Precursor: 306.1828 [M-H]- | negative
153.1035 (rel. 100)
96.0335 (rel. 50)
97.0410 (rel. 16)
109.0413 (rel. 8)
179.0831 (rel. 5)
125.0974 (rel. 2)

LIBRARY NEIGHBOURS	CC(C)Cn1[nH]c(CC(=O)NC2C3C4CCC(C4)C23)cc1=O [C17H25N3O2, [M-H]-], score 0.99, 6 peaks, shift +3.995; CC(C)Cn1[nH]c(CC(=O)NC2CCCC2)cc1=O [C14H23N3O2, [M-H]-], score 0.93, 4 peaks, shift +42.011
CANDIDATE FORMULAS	C16H25N3O3 (+1.6 ppm), C15H30ClNO3 (-4.4 ppm), C14H24F3N3O (+9.5 ppm); 14 CHNOPSFCl formulas within 10 ppm
FORMULA	C16H25N3O3
FRAGMENTS	179.0831 C9H11N2O2-, 153.1035 C8H13N2O-, 109.0413 C5H5N2O-, 97.0410 C4H5N2O-, 96.0335 C4H4N2O-
NAME	N-{3-hydroxyspiro[3.3]heptan-1-yl}-2-[1-(2-methylpropyl)-5-oxo-2,5-dihydro-1H-pyrazol-3-yl]acetamide
SMILES	CC(C)Cn1[nH]c(CC(=O)NC2CC(O)C23CCC3)cc1=O
INSTRUMENT	Bruker timsTOF Pro 2
COLLISION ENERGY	40 eV
CCS	178.7
